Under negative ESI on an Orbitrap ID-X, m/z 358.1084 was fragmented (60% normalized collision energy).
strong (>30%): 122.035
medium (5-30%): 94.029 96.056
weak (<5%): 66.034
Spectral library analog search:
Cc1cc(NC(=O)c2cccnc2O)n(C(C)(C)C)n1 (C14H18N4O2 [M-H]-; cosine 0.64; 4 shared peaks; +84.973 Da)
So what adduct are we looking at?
[M+Cl]-
State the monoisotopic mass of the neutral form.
323.1382
Determine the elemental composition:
C17H17N5O2
Inferred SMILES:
Cc1cn[nH]c1NC(=O)Nc1ccc(Cn2ccccc2=O)cc1
